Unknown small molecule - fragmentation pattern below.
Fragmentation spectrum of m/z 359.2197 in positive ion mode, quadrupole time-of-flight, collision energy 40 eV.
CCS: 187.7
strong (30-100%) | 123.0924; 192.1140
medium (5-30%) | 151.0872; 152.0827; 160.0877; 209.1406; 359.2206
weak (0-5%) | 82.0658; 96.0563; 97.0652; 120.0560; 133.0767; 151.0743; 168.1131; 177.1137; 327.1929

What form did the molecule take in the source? [M+H]+
Peak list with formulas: 209.1406 C10H17N4O+, 192.1140 C10H14N3O+, 160.0877 C9H10N3+, 151.0872 C8H11N2O+, 123.0924 C7H11N2+
m/z 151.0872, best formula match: C8H11N2O+
Fragment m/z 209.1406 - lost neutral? C8H10N2O
What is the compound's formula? C18H26N6O2
Propose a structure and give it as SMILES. O=C(Cc1c(C)nn(C)c1C)NCC1CC(OC)CN1c1ccncn1
